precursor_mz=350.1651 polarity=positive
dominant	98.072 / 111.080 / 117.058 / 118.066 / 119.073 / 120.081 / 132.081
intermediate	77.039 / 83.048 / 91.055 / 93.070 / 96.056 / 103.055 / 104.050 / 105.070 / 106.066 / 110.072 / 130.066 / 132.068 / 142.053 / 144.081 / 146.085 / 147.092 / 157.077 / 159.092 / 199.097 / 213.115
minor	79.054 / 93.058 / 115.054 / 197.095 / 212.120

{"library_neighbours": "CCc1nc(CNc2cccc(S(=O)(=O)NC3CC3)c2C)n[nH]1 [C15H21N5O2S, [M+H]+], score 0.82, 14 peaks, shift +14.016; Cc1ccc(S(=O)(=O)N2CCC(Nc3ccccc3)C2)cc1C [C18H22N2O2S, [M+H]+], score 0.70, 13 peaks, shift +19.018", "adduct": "[M+H]+", "formula": "C16H23N5O2S", "fragments": "132.081 C9H10N+, 120.081 C8H10N+, 118.066 C8H8N+, 117.058 C8H7N+, 98.072 C4H8N3+", "groups": "aniline nitrogen; sulfonamide; benzene ring", "smiles": "CCc1nc(CNc2ccc(C)c(S(=O)(=O)NC3CC3)c2C)n[nH]1", "instrument": "Bruker timsTOF Pro 2", "collision_energy": "60 eV", "ccs": "174.9"}
